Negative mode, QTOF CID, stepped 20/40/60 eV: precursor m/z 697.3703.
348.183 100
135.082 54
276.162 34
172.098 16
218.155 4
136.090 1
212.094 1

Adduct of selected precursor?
[2M-H]-
Which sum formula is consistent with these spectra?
C19H27NO5
Annotated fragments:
348.183 C19H26NO5-, 276.162 C16H22NO3-, 218.155 C14H20NO-, 172.098 C8H14NO3-, 135.082 C9H11O-
Anyone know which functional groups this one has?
carboxylic acid; amide; benzene ring
Deduced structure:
Cc1cc(C)c(OCC(=O)N(CCC(=O)O)C2CCOCC2)c(C)c1
